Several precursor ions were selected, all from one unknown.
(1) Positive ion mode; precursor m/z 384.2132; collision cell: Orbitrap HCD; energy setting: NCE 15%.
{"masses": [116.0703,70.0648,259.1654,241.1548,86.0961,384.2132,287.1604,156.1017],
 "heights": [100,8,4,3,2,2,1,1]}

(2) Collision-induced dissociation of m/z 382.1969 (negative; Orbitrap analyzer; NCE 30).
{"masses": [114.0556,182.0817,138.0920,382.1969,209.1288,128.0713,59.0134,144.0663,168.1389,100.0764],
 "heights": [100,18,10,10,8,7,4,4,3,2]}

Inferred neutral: 383.2059 from 384.2132 as [M+H]+; 383.2042 from 382.1969 as [M-H]-
Q: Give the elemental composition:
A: C18H29N3O6
Q: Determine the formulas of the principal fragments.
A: from the [M+H]+ precursor, 259.1654 C12H23N2O4+; 241.1548 C12H21N2O3+; 116.0703 C5H10NO2+; 70.0648 C4H8N+
Q: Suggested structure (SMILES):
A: CCCNC(=O)C1OC1C(=O)NC(C(=O)N1CCCC1C(=O)O)C(C)CC
